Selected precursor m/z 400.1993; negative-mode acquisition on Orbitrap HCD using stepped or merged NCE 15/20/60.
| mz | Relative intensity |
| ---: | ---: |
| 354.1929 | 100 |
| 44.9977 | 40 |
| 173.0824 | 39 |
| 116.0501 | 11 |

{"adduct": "[M+HCOO]-", "formula": "C19H25N5O2", "precursor_ion": "C20H26N5O4-", "smiles": "Cc1ccc(-c2nnn(CC(=O)NC3CCCC34CCOCC4)n2)cc1"}
